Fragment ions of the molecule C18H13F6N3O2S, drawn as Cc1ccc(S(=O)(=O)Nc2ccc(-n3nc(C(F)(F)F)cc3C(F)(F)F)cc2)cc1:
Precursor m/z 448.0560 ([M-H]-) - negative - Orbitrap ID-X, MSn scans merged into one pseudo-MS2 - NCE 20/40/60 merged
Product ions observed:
448.054:90 294.046:66 293.038:34 292.030:11 267.023:78 266.027:21 254.034:15 226.003:78 225.051:18 224.044:100 223.036:13 204.037:8 203.004:19 184.031:18 176.006:10 155.049:33 155.017:96 91.055:37 68.996:11 63.962:67
